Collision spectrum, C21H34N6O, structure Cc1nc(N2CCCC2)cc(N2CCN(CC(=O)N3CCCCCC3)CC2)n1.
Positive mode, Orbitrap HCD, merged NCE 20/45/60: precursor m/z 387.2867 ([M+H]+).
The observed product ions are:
strong (>30%): 205.145 387.286
medium (5-30%): 179.129 231.160 260.187
weak (<5%): 82.065 191.129
